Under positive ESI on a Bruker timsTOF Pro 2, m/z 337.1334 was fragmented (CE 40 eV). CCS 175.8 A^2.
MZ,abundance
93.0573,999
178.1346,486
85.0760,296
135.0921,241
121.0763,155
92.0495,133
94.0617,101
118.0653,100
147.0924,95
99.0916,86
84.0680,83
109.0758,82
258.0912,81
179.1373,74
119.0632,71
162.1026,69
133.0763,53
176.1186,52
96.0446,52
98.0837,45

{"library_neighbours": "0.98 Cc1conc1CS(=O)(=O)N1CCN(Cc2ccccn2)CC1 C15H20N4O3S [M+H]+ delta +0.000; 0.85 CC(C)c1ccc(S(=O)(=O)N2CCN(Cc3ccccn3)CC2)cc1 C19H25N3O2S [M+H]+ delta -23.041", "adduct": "[M+H]+", "neutral_mass": "336.1256", "candidate_formulas": "C15H20N4O3S (+1.5 ppm), C11H22F2O9 (+8.7 ppm), C19H22ClFO2 (-9.3 ppm); 66 CHNOPSFCl formulas within 10 ppm", "formula": "C15H20N4O3S", "precursor_ion": "C15H21N4O3S+", "smiles": "Cc1cc(CS(=O)(=O)N2CCN(Cc3ccccn3)CC2)no1"}
